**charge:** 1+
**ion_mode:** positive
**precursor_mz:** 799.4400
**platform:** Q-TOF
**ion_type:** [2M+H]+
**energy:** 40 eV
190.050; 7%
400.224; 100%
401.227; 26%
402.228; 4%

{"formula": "C22H29N3O4", "groups": "amide; carbamate; benzene ring; piperidine", "smiles": "O=C(c1ccc(N2CCOC2=O)cc1)N1CCC(C(=O)N2CCCCCC2)CC1"}
